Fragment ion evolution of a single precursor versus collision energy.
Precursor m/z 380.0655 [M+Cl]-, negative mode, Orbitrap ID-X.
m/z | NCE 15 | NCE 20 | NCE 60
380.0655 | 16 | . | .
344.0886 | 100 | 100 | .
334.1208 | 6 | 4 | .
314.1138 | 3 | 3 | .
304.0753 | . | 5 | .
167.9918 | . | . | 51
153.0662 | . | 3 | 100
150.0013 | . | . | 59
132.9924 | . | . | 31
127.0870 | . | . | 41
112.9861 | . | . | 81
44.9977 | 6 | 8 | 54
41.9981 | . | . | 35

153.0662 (C7H9N2O2-) becomes the base peak at high energy, while 344.0886 (C14H16F2N3O3S-) holds that role at low energy.
Major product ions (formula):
344.0886 C14H16F2N3O3S-; 153.0662 C7H9N2O2-; 132.9924 C5H3F2S-; 127.0870 C6H11N2O-; 112.9861 C5H2FS-; 41.9981 CNO-
Molecular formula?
C14H17F2N3O3S
Top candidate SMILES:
CNC(=O)C1CCCN1C(=O)CNC(=O)c1ccsc1C(F)F
